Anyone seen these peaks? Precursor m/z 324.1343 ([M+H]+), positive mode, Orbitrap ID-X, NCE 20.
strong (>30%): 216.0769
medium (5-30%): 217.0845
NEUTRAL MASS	323.1270
FORMULA	C18H17N3O3
FRAGMENTS	217.0845 C11H11N3O2+; 216.0769 C11H10N3O2+
SMILES	Cc1ccccc1OCc1ccc(-c2nc(C#N)c(N(C)C)o2)o1
